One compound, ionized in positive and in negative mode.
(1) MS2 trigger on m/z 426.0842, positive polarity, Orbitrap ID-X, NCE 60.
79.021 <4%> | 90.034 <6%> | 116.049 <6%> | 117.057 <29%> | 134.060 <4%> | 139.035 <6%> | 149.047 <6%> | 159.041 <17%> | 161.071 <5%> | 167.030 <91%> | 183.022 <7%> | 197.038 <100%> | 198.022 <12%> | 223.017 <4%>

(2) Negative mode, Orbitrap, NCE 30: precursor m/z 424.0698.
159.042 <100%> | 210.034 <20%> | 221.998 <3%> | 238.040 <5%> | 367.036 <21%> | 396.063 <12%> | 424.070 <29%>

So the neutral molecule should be 425.0769 from 426.0842 as [M+H]+, 425.0771 from 424.0698 as [M-H]-.
1. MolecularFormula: C17H14F3N5O3S
2. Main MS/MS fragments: from the [M+H]+ precursor, 198.022 C8H8NO3S+; 167.030 C9H5F2O+; 159.041 C8H6F3+; 139.035 C8H5F2+; 116.049 C8H6N+
3. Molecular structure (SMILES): Cn1nnnc1-c1cccc(S(=O)(=O)NC(=O)Cc2ccc(C(F)(F)F)cc2)c1
